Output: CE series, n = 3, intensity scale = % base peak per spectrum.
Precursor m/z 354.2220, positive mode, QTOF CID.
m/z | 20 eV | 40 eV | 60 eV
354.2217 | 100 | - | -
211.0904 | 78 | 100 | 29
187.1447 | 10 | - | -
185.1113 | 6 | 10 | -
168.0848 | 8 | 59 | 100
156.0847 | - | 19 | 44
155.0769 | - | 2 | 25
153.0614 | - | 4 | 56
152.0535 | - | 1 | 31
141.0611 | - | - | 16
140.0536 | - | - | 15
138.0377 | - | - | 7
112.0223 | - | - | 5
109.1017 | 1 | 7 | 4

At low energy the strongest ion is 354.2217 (C18H32N3O2S+), but at high energy 168.0848 (C9H14NS+) outgrows it.
Q: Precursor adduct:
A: [M+H]+
Q: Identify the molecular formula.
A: C18H31N3O2S
Q: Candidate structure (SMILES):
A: CC1(C)CC(NC(=O)NCCc2nc(C(C)(C)C)cs2)C(C)(C)O1
Q: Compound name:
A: 3-[2-(4-tert-butyl-1,3-thiazol-2-yl)ethyl]-1-(2,2,5,5-tetramethyloxolan-3-yl)urea
